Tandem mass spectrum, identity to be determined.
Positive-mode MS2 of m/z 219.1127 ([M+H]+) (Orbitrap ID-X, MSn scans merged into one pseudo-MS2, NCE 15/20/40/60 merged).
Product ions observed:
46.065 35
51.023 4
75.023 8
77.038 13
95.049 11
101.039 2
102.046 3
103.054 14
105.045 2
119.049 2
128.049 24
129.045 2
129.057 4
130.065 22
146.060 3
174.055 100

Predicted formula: C12H14N2O2
Identified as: 3-[(dimethylamino)methyl]-1H-indole-6-carboxylic acid
Any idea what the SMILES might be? CN(C)Cc1c[nH]c2cc(C(=O)O)ccc12
